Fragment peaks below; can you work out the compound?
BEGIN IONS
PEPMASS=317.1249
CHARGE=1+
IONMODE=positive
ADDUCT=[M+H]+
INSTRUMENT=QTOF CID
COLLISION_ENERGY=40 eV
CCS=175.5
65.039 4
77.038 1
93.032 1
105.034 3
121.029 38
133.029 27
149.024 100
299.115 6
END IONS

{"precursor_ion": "C15H17N4O4+", "fragments": "299.115 C15H15N4O3+, 149.024 C8H5O3+, 133.029 C8H5O2+, 121.029 C7H5O2+, 65.039 C5H5+", "neutral_losses": "H2O (water) to 299.115", "formula": "C15H16N4O4", "groups": "carboxylic acid, amide, benzene ring, piperidine", "smiles": "O=C(O)c1cccc(C(=O)N2CCCC(c3nc(=O)[nH][nH]3)C2)c1"}
